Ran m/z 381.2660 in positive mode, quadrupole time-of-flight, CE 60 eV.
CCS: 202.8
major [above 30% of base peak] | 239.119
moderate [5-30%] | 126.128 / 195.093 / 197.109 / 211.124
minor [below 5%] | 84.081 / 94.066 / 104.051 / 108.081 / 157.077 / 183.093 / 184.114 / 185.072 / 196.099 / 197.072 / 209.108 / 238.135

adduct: [M+H]+
formula: C23H32N4O
smiles: CC(C)N1CCC(NC(=O)c2nc(-c3ccccc3)n3c2CCCCC3)CC1
